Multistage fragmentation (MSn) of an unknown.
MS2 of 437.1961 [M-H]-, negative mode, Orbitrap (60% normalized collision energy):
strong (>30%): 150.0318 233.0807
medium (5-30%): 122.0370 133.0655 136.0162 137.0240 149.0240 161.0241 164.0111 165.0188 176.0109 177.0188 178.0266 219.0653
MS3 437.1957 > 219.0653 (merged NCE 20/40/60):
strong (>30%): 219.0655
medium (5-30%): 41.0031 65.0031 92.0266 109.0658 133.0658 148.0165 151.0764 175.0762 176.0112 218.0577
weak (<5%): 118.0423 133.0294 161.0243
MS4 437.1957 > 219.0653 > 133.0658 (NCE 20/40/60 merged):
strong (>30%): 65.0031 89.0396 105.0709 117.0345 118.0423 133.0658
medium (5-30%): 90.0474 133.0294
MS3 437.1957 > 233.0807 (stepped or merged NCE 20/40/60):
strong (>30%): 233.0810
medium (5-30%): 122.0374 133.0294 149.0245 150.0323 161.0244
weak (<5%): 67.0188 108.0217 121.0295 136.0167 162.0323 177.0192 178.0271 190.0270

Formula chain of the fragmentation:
C26H29O6- -(C14H18O2)-> C12H11O4- -(C3H2O3)-> C9H9O-
C26H29O6- -(C13H16O2)-> C13H13O4-
1. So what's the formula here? C26H30O6
2. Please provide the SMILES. C=CC(C)(C)c1cc(C2COc3cc(O)c(CC=C(C)C)c(O)c3C2=O)c(OC)cc1O
3. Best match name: Tomentosanol A
